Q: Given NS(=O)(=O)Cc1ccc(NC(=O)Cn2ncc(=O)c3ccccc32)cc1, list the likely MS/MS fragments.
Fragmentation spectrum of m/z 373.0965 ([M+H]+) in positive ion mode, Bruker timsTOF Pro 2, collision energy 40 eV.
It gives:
-----
[159.0559, 100] C9H7N2O+
[132.0449, 58] C8H6NO+
[147.0559, 28] C8H7N2O+
[119.0733, 24] C8H9N+
[118.0654, 23] C8H8N+
[106.0654, 21] C7H8N+
[147.0687, 20]
[292.1078, 9] C17H14N3O2+
[146.0609, 5] C9H8NO+
[264.1131, 2] C16H14N3O+
-----
